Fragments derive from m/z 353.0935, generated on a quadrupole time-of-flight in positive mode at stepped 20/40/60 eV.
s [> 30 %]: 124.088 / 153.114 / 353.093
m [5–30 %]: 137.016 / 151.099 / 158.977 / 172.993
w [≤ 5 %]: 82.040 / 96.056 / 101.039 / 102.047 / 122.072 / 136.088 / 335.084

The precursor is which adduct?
[M+H]+
Formula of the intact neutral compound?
C16H18Cl2N4O
Propose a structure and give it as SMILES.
O=C(CCc1ccc(Cl)cc1Cl)N1CCCC(c2nnc[nH]2)C1
What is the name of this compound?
3-(2,4-dichlorophenyl)-1-[3-(4H-1,2,4-triazol-3-yl)piperidin-1-yl]propan-1-one
